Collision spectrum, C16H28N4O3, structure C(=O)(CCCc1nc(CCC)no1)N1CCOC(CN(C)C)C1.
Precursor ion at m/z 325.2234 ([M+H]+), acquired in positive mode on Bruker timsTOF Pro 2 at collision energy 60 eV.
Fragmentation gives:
84.081|999 [C5H10N+]
85.076|925 [C4H9N2+]
100.076|393 [C5H10NO+]
111.056|323 [C5H7N2O+]
69.008|173 [C2HN2O+]
139.050|147 [C6H7N2O2+]
86.061|144 [C4H8NO+]
98.060|99 [C5H8NO+]
72.081|99 [C4H10N+]
74.061|80 [C3H8NO+]
102.092|68 [C5H12NO+]
139.088|62 [C7H11N2O+]
68.049|54 [C4H6N+]
86.024|52 [C3H4NO2+]
97.028|51 [C5H5O2+]
82.066|47 [C5H8N+]
85.040|46 [C3H5N2O+]
96.045|38 [C5H6NO+]
97.041|37 [C4H5N2O+]
127.089|30 [C6H11N2O+]
